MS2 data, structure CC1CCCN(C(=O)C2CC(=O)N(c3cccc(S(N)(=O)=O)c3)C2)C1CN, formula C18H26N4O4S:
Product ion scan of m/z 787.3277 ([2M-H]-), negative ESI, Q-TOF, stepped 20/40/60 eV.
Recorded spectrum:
+++ (over 30%)	183.023 [C7H7N2O2S-]
++ (5 to 30%)	119.061 [C7H7N2-] / 209.129 [C11H17N2O2-]
CCS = 272.0
